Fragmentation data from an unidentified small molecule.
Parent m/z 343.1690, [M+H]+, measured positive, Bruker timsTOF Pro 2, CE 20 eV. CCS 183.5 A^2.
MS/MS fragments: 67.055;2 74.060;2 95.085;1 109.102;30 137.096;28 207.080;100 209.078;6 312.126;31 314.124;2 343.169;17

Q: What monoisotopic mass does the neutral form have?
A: 342.1613
Q: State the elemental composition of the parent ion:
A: C16H27N2O4S+
Q: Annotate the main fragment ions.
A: 312.126 C15H22NO4S+, 137.096 C9H13O+, 109.102 C8H13+
Q: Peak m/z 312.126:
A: C15H22NO4S+
Q: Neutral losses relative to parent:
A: CH5N (methylamine) to 312.126
Q: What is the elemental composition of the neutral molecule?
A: C16H26N2O4S
Q: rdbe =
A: 5
Q: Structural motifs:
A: amide; sulfone
Q: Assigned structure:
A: CNC(=O)CC1CS(=O)(=O)CCN1C(=O)CC1CC2CCC1C2
